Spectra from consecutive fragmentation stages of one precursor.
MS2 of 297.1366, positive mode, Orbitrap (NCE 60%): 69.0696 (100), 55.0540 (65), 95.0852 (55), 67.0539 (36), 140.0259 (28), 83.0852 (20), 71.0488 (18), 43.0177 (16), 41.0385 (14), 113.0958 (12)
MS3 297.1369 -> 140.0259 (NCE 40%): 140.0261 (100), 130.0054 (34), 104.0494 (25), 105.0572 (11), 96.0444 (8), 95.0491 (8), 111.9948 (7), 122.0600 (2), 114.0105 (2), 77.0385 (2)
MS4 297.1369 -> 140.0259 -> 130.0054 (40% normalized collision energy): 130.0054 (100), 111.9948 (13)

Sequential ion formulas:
C15H22ClN2O2+ -(C8H15NO2)-> C7H7ClN+
{"adduct": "[M+H]+", "formula": "C15H21ClN2O2", "smiles": "CCC1(C(=O)NC(C)c2ccc(Cl)cn2)CCOCC1"}
